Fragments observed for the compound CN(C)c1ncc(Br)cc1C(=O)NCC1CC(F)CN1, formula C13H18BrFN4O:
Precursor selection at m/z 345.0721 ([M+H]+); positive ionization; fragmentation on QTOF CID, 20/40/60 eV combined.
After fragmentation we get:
(79.0421, 2), (93.0579, 3),
(102.0717, 4), (119.0611, 10),
(120.0685, 3), (155.9452, 18),
(157.9608, 6), (169.9606, 6),
(171.9765, 4), (172.9717, 2),
(198.9870, 16), (226.9821, 100),
(327.0616, 52), (345.0721, 29)
